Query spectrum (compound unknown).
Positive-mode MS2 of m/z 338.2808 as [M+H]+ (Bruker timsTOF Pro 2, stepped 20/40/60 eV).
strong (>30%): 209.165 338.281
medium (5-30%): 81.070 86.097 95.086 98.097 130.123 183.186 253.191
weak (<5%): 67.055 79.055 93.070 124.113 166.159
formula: C19H35N3O2
smiles: O=C(NC1CCC(N2CCCCC2)CC1)NC1CCCCC1CO
